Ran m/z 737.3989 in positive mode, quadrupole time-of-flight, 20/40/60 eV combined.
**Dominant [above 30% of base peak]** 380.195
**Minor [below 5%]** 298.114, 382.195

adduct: [2M+Na]+
formula: C20H27N3O3
fragments: 380.195 C20H27N3NaO3+
